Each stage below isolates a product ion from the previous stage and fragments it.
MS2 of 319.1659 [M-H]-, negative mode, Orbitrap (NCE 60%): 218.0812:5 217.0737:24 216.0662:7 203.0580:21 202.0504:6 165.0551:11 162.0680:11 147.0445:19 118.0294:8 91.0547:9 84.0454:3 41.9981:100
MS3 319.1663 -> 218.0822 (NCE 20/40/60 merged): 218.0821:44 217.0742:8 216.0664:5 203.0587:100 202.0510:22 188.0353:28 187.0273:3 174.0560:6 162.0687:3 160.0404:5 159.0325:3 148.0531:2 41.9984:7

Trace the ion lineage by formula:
C17H23N2O4- -(C5H11NO)-> C12H12NO3-
Determine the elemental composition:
C17H24N2O4
Structure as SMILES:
C=CCc1cc(C(=O)NCCCC(=O)NC)cc(OC)c1OC
